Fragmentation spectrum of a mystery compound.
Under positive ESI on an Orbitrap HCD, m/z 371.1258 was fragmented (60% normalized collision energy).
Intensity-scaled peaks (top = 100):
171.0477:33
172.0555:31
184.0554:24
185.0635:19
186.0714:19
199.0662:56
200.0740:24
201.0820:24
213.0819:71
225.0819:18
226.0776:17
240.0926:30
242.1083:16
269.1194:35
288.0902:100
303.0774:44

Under [M+H]+, neutral M equals 371.1258 - 1.0073 = 370.1185 Da.
Of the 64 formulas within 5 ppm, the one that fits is C17H15FN6O3 (-1.2 ppm, RDBE 13).
Annotated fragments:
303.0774 C16H8FN6+, loss of CH8O3
213.0819 C13H10FN2+, loss of C4H6N4O3
201.0820 C12H10FN2+, loss of C5H6N4O3
200.0740 C12H9FN2+, loss of C5H7N4O3
199.0662 C12H8FN2+, loss of C5H8N4O3
185.0635 C12H8FN+, loss of C5H8N5O3
184.0554 C12H7FN+, loss of C5H9N5O3
172.0555 C11H7FN+, loss of C6H9N5O3
171.0477 C11H6FN+, loss of C6H10N5O3
Cleaved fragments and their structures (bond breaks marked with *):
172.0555 *c1ccc(-c2ccc(*)nc2)c(F)c1
171.0477 *c1ccc(-c2ccc(*)nc2)c(F)c1
Thus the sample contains Tedizolid (C17H15FN6O3), drawn as Cn1nnc(-c2ccc(-c3ccc(N4CC(CO)OC4=O)cc3F)cn2)n1.
